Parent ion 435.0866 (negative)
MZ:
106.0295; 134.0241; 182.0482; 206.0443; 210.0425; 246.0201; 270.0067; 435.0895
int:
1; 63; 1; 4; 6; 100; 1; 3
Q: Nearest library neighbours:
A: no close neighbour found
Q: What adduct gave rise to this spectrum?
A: [M-H]-
Q: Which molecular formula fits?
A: C22H17ClN4O4
Q: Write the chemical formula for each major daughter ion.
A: 246.0201 C15H4NO3-; 134.0241 C7H4NO2-
Q: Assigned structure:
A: COc1ccc(-c2nnc(COc3ccc(NC(=O)c4cccnc4Cl)cc3)o2)cc1
Q: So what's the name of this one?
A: 2-CHLORO-N-(4-{[5-(4-METHOXYPHENYL)-1,3,4-OXADIAZOL-2-YL]METHOXY}PHENYL)PYRIDINE-3-CARBOXAMIDE
Q: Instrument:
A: Orbitrap ID-X
Q: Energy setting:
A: NCE 15/20/60 merged
